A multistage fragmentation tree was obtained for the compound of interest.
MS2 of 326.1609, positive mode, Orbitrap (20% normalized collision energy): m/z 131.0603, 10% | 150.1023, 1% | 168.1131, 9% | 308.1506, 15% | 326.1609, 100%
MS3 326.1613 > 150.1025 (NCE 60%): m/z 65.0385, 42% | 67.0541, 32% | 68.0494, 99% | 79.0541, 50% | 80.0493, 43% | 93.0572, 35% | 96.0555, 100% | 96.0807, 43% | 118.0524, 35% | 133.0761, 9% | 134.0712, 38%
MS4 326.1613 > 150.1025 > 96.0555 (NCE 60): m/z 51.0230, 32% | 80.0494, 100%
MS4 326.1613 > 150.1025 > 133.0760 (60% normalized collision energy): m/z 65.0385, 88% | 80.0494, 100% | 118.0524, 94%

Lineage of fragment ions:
C17H20N5O2+ -(C9H8N2O2)-> C8H12N3+ -(C4H6)-> C4H6N3+
C17H20N5O2+ -(C9H8N2O2)-> C8H12N3+ -(H3N)-> C8H9N2+
{"adduct": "[M+H]+", "formula": "C17H19N5O2", "smiles": "O=C(Cc1ccc2cn[nH]c2c1)Nc1cc(C2CCOCC2)[nH]n1"}
